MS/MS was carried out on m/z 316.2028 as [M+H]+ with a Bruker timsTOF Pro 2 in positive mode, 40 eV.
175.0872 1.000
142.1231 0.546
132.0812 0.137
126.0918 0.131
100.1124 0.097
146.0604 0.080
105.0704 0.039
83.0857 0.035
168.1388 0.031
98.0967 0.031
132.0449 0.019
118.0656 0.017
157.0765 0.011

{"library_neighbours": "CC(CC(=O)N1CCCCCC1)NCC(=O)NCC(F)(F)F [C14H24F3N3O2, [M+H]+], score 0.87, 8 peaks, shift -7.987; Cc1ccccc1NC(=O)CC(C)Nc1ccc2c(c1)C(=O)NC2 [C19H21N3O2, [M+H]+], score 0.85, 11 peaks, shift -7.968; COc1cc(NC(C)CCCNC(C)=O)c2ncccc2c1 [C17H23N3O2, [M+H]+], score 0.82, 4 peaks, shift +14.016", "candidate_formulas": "C18H25N3O2 (+2.7 ppm), C17H30ClNO2 (-3.1 ppm), C12H27F2N3O4 (-4.6 ppm), C11H22FN9O (+7.6 ppm); 18 CHNOPSFCl formulas within 10 ppm", "formula": "C18H25N3O2", "smiles": "C1(=O)NCc2ccc(NC(C)CC(=O)N3CCCCCC3)cc21"}
